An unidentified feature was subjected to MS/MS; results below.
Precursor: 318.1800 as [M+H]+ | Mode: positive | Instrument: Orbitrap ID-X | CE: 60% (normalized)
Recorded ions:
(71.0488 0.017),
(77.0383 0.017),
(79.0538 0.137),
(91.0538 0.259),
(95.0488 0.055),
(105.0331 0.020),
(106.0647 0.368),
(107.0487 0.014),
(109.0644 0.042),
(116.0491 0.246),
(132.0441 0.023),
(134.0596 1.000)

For [M+H]+ the neutral molecule weighs 318.1800 - 1.0073 = 317.1727.
Formula: C17H23N3O3, -3.8 ppm, RDBE 8 (one of 13 candidates at 5 ppm).
Observed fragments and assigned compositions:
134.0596 C8H8NO+, loss of C9H16N2O2
116.0491 C8H6N+, loss of C9H18N2O3
109.0644 C7H9O+, loss of C10H15N3O2
106.0647 C7H8N+, loss of C10H16N2O3
95.0488 C6H7O+, loss of C11H17N3O2
91.0538 C7H7+, loss of C10H17N3O3
79.0538 C6H7+, loss of C11H17N3O3
Interpreted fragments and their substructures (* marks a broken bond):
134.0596 *C(=O)c1ccccc1NC
106.0647 *c1ccccc1NC
79.0538 *c1ccccc1*
Note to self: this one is CNc1ccccc1C(=O)N1CCN(C(=O)C2CCCO2)CC1, C17H23N3O3.
